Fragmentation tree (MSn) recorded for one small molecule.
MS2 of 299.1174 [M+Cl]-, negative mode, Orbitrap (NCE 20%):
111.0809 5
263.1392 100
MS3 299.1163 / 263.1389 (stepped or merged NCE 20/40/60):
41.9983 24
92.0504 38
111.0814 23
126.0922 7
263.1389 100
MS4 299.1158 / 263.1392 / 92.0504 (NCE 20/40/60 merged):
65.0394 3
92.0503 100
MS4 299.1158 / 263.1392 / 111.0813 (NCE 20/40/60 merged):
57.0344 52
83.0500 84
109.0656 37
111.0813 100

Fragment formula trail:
C14H20ClN2O3-, minus ClH gives C14H19N2O3-, minus C8H13NO3 gives C6H6N-
C14H20ClN2O3-, minus ClH gives C14H19N2O3-, minus C7H8N2O2 gives C7H11O-
- Formula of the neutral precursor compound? C14H20N2O3
- What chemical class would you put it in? Benzenoids / Benzene and substituted derivatives
- Name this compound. Vorinostat
- Compound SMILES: O=C(CCCCCCC(=O)Nc1ccccc1)NO
